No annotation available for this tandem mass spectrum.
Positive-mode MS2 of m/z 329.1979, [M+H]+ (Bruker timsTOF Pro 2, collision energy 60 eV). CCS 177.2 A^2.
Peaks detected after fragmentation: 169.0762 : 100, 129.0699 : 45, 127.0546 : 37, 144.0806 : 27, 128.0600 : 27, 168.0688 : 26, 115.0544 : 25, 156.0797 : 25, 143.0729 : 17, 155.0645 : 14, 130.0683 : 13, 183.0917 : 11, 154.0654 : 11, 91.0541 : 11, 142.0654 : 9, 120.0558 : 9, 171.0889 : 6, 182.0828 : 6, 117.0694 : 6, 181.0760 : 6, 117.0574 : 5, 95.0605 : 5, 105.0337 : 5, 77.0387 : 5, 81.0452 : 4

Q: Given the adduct [M+H]+, what is the neutral mass? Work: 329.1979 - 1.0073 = 328.1906 Da.
Entry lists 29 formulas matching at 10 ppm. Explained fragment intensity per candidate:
C9H26FN8O2P +1.8 ppm, 55%
C18H24N4O2 +2.1 ppm, 81%
C10H28N6O4S +4.1 ppm, 49%
C13H22F2N8 -8.9 ppm, 51%
Formula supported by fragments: C18H24N4O2, +2.1 ppm, RDBE 9.
My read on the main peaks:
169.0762 C11H9N2+, loss of C7H16N2O2
168.0688 C11H8N2+, loss of C7H17N2O2
156.0797 C11H10N+, loss of C7H15N3O2
144.0806 C10H10N+, loss of C8H15N3O2
143.0729 C10H9N+, loss of C8H16N3O2
128.0600 C5H8N2O2+, loss of C13H17N2
115.0544 C9H7+, loss of C9H18N4O2
Pretty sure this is CCC(COC)NC(=O)N1CCc2[nH]cnc2C1c1ccccc1 - formula checks out as C18H24N4O2.
